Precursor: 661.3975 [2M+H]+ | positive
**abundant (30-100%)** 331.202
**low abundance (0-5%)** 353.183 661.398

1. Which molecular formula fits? C19H26N2O3
2. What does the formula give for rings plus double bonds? 8
3. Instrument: Bruker timsTOF Pro 2
4. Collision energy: 20 eV
5. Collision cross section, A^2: 253.4
